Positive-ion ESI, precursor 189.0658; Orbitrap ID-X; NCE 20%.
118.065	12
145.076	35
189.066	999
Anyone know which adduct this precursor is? [M+H]+. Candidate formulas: C10H8N2O2 (-0.3 ppm), C7H12ClF3 (+3.0 ppm), C5H9ClN6 (+4.3 ppm). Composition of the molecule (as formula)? C10H8N2O2. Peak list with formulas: 145.076 C9H9N2+. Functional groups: carboxylic acid, benzene ring, imidazole. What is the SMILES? O=C(O)c1cncn1-c1ccccc1.
